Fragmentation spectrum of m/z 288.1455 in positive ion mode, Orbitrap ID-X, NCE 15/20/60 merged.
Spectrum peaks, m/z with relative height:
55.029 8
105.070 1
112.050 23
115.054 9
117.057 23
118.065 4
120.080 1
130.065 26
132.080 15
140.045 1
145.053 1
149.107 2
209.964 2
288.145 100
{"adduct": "[M+H]+", "fragments": "132.080 C9H10N+; 130.065 C9H8N+; 118.065 C8H8N+; 117.057 C8H7N+; 115.054 C9H7+; 112.050 C4H6N3O+", "formula": "C14H17N5O2", "smiles": "Cn1cnn(CC(=O)N2CCCC2c2cccnc2)c1=O"}
